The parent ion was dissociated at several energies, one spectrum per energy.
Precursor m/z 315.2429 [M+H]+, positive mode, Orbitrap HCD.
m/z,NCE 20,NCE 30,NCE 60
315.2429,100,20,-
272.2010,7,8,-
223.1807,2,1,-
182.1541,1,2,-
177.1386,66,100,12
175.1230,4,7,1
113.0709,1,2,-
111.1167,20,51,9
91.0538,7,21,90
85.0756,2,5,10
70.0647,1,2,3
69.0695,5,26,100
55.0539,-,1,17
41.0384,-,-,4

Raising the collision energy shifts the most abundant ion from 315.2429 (C20H31N2O+) to 69.0695 (C5H9+).
FORMULA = C20H30N2O
SMILES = CCC1CCC(C(=O)N2CCN(Cc3ccccc3)CC2)CC1
